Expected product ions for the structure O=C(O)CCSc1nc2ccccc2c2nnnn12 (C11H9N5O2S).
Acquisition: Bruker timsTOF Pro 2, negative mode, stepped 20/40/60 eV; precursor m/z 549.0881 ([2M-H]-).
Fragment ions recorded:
strong (>30%): 202.0198 [C8H4N5S-]
medium (5-30%): 142.0412 146.0070 174.0133
weak (<5%): 274.0401 [C11H8N5O2S-]
Ion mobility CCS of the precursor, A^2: 207.2
